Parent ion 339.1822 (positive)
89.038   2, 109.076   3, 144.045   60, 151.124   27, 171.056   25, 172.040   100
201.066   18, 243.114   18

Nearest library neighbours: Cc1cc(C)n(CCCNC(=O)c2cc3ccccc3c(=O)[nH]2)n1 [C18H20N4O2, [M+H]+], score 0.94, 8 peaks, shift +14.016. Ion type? [M+H]+. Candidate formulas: C19H22N4O2 (+1.9 ppm), C9H20F2N10O2 (+3.1 ppm), C16H26N4O2S (-8.1 ppm); 39 CHNOPSFCl formulas within 10 ppm. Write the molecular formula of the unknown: C19H22N4O2. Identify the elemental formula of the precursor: C19H23N4O2+. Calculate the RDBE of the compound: 11. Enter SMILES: Cc1cc(C)n(CC(C)CNC(=O)c2cc3ccccc3c(=O)[nH]2)n1. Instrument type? Bruker timsTOF Pro 2. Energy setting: 40 eV. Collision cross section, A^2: 184.6.
